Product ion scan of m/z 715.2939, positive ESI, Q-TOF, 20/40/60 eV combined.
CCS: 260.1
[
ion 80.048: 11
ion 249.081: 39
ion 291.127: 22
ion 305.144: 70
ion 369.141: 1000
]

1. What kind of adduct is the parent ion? [2M+Na]+
2. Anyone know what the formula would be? C16H24F2N2O2S
3. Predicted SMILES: CC(CS(C)=O)NC(=O)NC(c1ccc(F)cc1F)C(C)(C)C
